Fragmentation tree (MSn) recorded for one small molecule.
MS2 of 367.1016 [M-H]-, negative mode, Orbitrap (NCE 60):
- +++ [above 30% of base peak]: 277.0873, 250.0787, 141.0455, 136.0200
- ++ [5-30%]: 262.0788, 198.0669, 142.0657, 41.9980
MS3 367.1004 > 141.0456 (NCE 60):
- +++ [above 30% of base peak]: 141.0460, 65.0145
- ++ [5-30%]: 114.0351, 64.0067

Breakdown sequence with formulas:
C19H13F2N4O2- -(C10H8F2N2O2)-> C9H5N2-
{"formula": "C19H14F2N4O2", "smiles": "Cc1nnc(-c2cc3ccccc3n2CC(=O)Nc2ccc(F)cc2F)o1"}
